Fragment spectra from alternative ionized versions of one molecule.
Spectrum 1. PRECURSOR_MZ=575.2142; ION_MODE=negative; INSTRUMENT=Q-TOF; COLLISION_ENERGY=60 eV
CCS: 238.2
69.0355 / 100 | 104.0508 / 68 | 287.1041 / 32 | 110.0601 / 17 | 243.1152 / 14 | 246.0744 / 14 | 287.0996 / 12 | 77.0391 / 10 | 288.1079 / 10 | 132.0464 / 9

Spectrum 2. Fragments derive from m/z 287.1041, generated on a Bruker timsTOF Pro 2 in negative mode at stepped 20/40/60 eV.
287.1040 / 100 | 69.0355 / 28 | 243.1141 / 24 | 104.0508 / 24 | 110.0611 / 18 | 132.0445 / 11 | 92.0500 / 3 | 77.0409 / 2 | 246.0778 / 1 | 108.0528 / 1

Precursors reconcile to 288.1107 from 575.2142 as [2M-H]-, 288.1114 from 287.1041 as [M-H]-.
- State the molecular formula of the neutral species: C15H16N2O4
- Major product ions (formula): from the [2M-H]- precursor, 287.1041 C15H15N2O4-, 243.1152 C14H15N2O2-, 110.0601 C6H8NO-, 104.0508 C7H6N-, 77.0391 C6H5-
- Best-matching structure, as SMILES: Cc1noc(C)c1CC(=O)NCc1cccc(C(=O)O)c1
